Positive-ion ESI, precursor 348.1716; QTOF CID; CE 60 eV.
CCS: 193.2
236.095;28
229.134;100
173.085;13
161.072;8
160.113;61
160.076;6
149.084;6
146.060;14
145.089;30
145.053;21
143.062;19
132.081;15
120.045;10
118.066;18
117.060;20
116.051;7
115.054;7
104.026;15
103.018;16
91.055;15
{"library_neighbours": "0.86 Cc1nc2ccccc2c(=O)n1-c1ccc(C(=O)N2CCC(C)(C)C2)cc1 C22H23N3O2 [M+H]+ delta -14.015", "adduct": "[M+H]+", "formula": "C21H21N3O2", "precursor_ion": "C21H22N3O2+", "fragments": "236.095 C15H12N2O+; 160.113 C11H14N+; 145.089 C10H11N+; 145.053 C9H7NO+; 143.062 C9H7N2+", "groups": "amide; benzene ring; pyrrolidine; pyrimidine", "smiles": "Cc1nc2ccccc2c(=O)n1-c1ccc(C(=O)N2CCCC2C)cc1"}
